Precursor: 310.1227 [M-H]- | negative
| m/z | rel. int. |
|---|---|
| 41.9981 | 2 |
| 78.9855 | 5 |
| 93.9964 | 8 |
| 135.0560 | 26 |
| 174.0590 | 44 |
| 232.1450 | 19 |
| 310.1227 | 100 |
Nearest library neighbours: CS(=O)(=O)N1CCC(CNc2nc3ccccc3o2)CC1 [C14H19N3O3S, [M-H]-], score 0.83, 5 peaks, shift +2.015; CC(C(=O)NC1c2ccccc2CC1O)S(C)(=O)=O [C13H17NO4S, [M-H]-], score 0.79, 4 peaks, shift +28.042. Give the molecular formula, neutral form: C14H21N3O3S. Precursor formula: C14H20N3O3S-. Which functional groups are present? amide; sulfonamide; pyridine; piperidine. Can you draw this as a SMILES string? Cc1ncccc1C(=O)NCC1CCN(S(C)(=O)=O)CC1. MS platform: Orbitrap ID-X. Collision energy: 20% (normalized).
